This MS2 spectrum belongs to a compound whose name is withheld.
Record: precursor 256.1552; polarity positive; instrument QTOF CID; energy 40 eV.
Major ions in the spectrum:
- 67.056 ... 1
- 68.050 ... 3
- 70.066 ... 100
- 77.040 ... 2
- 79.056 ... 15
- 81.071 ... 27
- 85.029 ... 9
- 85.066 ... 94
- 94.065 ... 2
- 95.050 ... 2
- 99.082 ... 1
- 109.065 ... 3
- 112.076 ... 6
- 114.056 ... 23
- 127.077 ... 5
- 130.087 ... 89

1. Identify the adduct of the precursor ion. [M+H]+
2. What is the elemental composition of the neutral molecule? C13H21NO4
3. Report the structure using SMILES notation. C1(CC(=O)N2CCCC2CC(=O)O)CCCCO1
